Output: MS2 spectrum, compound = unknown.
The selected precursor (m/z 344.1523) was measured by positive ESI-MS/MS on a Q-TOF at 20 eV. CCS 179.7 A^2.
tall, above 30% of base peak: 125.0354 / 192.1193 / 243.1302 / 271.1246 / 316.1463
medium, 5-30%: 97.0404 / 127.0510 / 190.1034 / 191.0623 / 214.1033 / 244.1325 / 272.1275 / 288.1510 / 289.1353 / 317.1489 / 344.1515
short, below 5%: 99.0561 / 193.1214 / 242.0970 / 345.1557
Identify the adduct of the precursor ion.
[M+H]+
Q: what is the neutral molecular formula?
C17H18FN5O2
Elucidated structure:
NC(=O)Cn1cc(C(=O)N2CC3(CCCC3)c3c(F)cccc32)nn1
